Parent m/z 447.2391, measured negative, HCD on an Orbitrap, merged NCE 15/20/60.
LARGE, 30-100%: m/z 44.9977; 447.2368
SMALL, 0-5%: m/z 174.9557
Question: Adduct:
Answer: [M+HCOO]-
Question: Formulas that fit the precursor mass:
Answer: C16H36ClFN4O4 (0.0 ppm), C24H34O5 (+0.7 ppm), C17H32ClFN8 (-3.4 ppm), C22H39FOS2 (-4.3 ppm); 29 CHNOPSFCl formulas within 5 ppm
Question: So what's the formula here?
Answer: C24H34O5
Question: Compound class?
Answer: Steroids and steroid derivatives / Steroid lactones
Question: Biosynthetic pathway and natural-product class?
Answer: Terpenoids > Steroids > Bufadienolides
Question: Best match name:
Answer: Gamabufotalin
Question: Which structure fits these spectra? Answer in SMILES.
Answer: C1CC2CC(O)CCC2(C)C2C(O)CC3(C)C(c4ccc(=O)oc4)CCC3(O)C12
Question: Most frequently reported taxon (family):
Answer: Bufonidae
